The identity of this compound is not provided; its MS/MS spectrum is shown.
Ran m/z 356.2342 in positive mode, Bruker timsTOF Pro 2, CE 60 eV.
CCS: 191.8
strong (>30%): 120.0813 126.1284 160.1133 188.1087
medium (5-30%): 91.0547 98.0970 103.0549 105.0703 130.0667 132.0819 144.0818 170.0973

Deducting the [M+H]+ adduct from the precursor gives 356.2342 - 1.0073 = 355.2269 Da.
The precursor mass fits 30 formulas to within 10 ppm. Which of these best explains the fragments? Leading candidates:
C18H30FN3O3 -0.6 ppm, 90%
C14H29N9S +0.7 ppm, 92%
C21H29N3O2 +2.7 ppm, 100%
C16H30ClN7 +5.1 ppm, 87%
C14H26FN9O +7.0 ppm, 92%
In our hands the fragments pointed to C21H29N3O2: +2.7 ppm, RDBE 9.
Product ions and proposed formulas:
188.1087 C12H14NO+, loss of C9H16N2O
170.0973 C12H12N+, loss of C9H18N2O2
160.1133 C11H14N+, loss of C10H16N2O2
126.1284 C8H16N+, loss of C13H14N2O2
120.0813 C8H10N+, loss of C13H20N2O2
Cleavage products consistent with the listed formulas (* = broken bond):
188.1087 *C(CN1CCCC1=O)c1ccccc1
126.1284 *N1CCC2(CCC2)CC1
120.0813 *CC(N*)c1ccccc1
Taken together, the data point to N-[2-(2-oxopyrrolidin-1-yl)-1-phenylethyl]-7-azaspiro[3.5]nonane-7-carboxamide (C21H29N3O2; O=C1CCCN1CC(NC(=O)N1CCC2(CCC2)CC1)c1ccccc1).
